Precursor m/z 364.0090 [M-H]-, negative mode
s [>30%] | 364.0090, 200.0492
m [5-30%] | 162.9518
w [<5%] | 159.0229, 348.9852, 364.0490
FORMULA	C13H14Cl2FN3O2S
FRAGMENTS	200.0492 C7H10N3O2S-; 162.9518 C6H2Cl2F-
SMILES	Cc1cnn(C)c1S(=O)(=O)NC(C)c1cc(F)c(Cl)cc1Cl
NAME	N-[1-(2,4-dichloro-5-fluorophenyl)ethyl]-1,4-dimethyl-1H-pyrazole-5-sulfonamide
INSTRUMENT	Orbitrap ID-X
COLLISION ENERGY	20% (normalized)
